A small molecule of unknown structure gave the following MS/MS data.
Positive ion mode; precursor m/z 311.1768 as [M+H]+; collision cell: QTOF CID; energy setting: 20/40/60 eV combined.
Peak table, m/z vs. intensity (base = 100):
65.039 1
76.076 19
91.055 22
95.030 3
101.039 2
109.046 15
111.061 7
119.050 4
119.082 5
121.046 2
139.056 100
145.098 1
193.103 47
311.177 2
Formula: C16H23FN2O3
Smiles: CC(CO)NC(=O)NC(C)c1ccc(OCC2CC2)c(F)c1
